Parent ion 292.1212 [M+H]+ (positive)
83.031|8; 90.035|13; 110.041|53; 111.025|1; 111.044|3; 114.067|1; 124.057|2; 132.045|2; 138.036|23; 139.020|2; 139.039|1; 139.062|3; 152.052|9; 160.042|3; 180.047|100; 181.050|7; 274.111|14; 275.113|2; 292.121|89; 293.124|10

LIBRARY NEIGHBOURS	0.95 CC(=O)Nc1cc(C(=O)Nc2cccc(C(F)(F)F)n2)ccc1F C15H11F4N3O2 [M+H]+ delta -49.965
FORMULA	C13H14FN5O2
PRECURSOR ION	C13H15FN5O2+
FRAGMENTS	180.047 C9H7FNO2+; 138.036 C7H5FNO+; 110.041 C6H5FN+
SMILES	CC(=O)Nc1cc(C(=O)Nc2nc(C)nn2C)ccc1F
INSTRUMENT	Bruker timsTOF Pro 2
COLLISION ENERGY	stepped 20/40/60 eV
CCS	166.0
